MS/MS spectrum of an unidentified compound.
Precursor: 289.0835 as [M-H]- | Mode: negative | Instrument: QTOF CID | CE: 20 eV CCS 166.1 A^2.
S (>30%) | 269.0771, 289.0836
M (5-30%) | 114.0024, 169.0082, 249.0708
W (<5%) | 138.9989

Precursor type [M-H]-; M(neutral) = 289.0835 + 1.0073 = 290.0908 Da.
10 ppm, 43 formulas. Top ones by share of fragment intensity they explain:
C12H16F2N2O2S +2.5 ppm, 100%
C10H21F2O3PS -3.2 ppm, 100%
C10H18F3O4P +4.5 ppm, 99%
C7H17ClF2N6S +5.4 ppm, 100%
Explained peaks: C12H16F2N2O2S ties C10H21F2O3PS. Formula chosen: C12H16F2N2O2S (+2.5 ppm, RDBE 5).
My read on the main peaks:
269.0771 C12H14FN2O2S-, loss of hydrogen fluoride (FH)
249.0708 C12H13N2O2S-, loss of F2H2
169.0082 C6H5N2O2S-, loss of C6H10F2
114.0024 C4H4NOS-, loss of C8H11F2NO
Each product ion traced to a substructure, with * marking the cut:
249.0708 *C1(*)CCC(C(=O)NCc2nc(CO)cs2)CC1
169.0082 *C(=O)NCc1nc(CO)cs1
114.0024 *c1nc(CO)cs1
So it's O=C(NCc1nc(CO)cs1)C1CCC(F)(F)CC1, which fits C12H16F2N2O2S.
Positional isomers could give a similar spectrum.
